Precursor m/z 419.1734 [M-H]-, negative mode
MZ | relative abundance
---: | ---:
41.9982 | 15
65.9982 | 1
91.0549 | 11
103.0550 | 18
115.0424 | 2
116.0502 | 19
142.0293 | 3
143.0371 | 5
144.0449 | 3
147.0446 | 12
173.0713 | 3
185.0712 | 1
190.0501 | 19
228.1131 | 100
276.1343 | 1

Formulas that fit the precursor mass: C24H20N8 (-1.0 ppm), C23H24N4O4 (+2.2 ppm), C13H31ClFN6O4P (-2.4 ppm), C15H29ClN8O2S (-3.8 ppm), C17H32ClF3N2O2S (-4.4 ppm); 71 CHNOPSFCl formulas within 5 ppm
What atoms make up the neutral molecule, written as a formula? C23H24N4O4
Candidate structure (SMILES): O=C(O)C(Cc1ccccc1)NC(=O)N1CCN(C(=O)c2c[nH]c3ccccc23)CC1
Instrument: Orbitrap ID-X, MSn scans merged into one pseudo-MS2
CE: stepped or merged NCE 20/30/40/60
